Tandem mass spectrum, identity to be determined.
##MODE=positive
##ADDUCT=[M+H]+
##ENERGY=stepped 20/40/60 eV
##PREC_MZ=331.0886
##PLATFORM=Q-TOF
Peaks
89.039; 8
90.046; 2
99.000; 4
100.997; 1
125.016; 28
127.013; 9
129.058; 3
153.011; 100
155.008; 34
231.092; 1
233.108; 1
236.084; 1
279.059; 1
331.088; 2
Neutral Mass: 330.0805
Precursor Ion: C14H20ClN2O3S+
Fragments: 153.011 C8H6ClO+, 125.016 C7H6Cl+, 89.039 C7H5+
Diagnostic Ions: 125.016 = chlorobenzyl
Formula: C14H19ClN2O3S
Rdbe: 6
Groups: amide; sulfonamide; benzene ring; aryl chloride
Smiles: Cc1ccc(C(=O)N(CCNS(C)(=O)=O)C2CC2)c(Cl)c1
